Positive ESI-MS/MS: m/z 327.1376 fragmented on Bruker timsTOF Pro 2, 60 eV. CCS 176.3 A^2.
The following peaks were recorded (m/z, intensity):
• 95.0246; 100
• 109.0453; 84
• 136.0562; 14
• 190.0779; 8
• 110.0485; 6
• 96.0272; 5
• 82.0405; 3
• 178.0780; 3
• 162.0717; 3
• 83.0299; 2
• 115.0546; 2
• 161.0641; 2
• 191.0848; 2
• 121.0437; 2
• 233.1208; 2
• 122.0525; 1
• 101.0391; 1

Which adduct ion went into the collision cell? [M+H]+. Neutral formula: C16H15FN6O. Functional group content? amide, benzene ring, pyrazole, aryl fluoride. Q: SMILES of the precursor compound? O=C(c1cc[nH]n1)N1CCn2c(Cc3ccccc3F)nnc2C1.
